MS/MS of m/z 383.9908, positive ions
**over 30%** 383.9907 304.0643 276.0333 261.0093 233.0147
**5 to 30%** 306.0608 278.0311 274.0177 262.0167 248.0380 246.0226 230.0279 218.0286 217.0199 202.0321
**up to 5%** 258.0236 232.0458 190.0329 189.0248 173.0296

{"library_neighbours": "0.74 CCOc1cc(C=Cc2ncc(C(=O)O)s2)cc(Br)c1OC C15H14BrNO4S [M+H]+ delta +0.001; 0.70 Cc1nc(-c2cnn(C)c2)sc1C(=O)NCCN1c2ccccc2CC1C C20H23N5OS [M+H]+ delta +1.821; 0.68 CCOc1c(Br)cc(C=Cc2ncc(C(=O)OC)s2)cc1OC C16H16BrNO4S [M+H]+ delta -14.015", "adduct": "[M+H]+", "neutral_mass": "382.9827", "formula": "C15H14BrNO4S", "fragments": "258.0236 C13H8NO3S+, 232.0458 C12H10NO2S+, 230.0279 C12H8NO2S+", "groups": "carboxylic acid, methoxy, benzene ring, thiazole, aryl bromide", "smiles": "CCOc1c(Br)cc(C=Cc2ncc(C(=O)O)s2)cc1OC", "name": "2-[2-(3-bromo-4-ethoxy-5-methoxyphenyl)ethenyl]-1,3-thiazole-5-carboxylic acid", "instrument": "Bruker timsTOF Pro 2", "collision_energy": "20/40/60 eV combined", "ccs": "187.2"}
